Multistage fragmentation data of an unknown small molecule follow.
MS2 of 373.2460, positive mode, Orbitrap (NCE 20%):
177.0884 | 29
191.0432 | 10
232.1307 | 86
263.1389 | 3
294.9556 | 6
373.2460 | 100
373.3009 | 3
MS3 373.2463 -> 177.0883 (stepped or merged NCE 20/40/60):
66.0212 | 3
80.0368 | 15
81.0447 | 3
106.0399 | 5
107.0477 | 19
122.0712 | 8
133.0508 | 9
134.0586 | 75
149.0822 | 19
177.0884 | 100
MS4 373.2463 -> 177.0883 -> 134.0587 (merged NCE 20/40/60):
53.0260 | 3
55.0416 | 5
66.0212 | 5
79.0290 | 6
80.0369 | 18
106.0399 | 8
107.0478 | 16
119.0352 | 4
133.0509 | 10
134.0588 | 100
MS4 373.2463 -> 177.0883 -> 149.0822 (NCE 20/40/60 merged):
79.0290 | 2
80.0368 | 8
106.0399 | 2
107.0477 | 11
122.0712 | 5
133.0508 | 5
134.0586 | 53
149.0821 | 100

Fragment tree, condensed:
C18H29N8O+ -(C11H20N2O)-> C7H9N6+ -(CH3N2)-> C6H6N4+
C18H29N8O+ -(C11H20N2O)-> C7H9N6+ -(N2)-> C7H9N4+
Adduct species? [M+H]+. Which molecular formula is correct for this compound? C18H28N8O. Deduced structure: CC1CCC(NC(=O)CN2CCN(c3ncnc4c3nnn4C)CC2)CC1.
